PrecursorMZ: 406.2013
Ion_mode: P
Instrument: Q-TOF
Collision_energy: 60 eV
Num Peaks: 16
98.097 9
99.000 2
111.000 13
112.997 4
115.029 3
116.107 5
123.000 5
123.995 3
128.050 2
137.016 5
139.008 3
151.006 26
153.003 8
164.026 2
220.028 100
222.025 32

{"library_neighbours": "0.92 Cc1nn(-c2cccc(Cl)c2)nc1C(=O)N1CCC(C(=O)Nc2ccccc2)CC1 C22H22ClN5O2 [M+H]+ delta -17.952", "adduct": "[M+H]+", "formula": "C20H28ClN5O2", "fragments": "220.028 C10H7ClN3O+, 116.107 C6H14NO+, 111.000 C6H4Cl+, 98.097 C6H12N+", "groups": "amide, tertiary amine, benzene ring, morpholine, aryl chloride", "smiles": "Cc1nn(-c2cccc(Cl)c2)nc1C(=O)NCC(C)(C)N1CC(C)OC(C)C1"}
